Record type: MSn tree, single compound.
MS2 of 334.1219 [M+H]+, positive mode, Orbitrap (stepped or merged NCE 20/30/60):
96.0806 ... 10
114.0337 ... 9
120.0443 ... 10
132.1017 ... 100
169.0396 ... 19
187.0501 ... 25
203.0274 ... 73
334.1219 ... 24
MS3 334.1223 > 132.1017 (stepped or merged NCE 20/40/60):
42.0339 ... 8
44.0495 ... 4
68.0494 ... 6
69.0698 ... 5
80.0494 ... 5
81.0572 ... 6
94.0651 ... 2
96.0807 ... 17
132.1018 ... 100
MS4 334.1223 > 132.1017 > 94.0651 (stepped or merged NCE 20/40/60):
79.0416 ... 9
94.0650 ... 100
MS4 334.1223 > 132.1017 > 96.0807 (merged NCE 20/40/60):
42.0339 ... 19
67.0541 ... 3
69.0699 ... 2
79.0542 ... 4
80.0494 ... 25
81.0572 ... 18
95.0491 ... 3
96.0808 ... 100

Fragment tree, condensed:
C16H20N3O3S+ -(C10H6N2OS)-> C6H14NO2+ -(H6O2)-> C6H8N+
C16H20N3O3S+ -(C10H6N2OS)-> C6H14NO2+ -(H4O2)-> C6H10N+
formula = C16H19N3O3S
smiles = O=C(c1ncsc1Nc1ccccc1)N1CC(CO)C(CO)C1
